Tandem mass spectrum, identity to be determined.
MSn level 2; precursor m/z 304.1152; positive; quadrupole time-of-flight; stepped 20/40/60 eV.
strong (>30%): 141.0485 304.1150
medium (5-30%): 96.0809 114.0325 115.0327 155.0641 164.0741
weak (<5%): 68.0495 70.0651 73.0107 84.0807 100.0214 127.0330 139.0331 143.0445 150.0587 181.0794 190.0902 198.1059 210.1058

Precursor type [M+H]+; M(neutral) = 304.1152 - 1.0073 = 303.1079 Da.
Mass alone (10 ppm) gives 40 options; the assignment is C12H21N3O2S2, error +1.3 ppm, RDBE 4.
Taking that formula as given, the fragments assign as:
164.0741 C6H14NO2S+, loss of C6H8N2S
155.0641 C7H11N2S+, loss of C5H11NO2S
141.0485 C6H9N2S+, loss of C6H13NO2S
115.0327 C4H7N2S+, loss of C8H15NO2S
96.0809 C6H10N+, loss of C6H12N2O2S2
Structural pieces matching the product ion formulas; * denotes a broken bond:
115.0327 *N(*)c1nc(C)cs1
Annotation: Cc1csc(N2CCN(CCS(C)(=O)=O)CC2C)n1, C12H21N3O2S2
